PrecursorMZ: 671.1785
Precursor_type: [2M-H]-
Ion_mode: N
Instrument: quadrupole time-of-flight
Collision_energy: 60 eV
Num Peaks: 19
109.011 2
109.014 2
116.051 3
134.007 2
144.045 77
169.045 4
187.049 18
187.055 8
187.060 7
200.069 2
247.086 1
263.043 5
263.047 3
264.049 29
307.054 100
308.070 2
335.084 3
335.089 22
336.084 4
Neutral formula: C19H16N2O2S. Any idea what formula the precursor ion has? C38H31N4O4S2-. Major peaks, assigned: 144.045 C9H6NO-; 116.051 C8H6N-. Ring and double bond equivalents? 13. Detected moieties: amide; thioether; benzene ring; pyridine. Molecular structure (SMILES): O=C(NC1CCSc2ccccc21)c1cc2ccccc2c(=O)[nH]1. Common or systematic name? N-(3,4-dihydro-2H-1-benzothiopyran-4-yl)-1-oxo-1,2-dihydroisoquinoline-3-carboxamide.
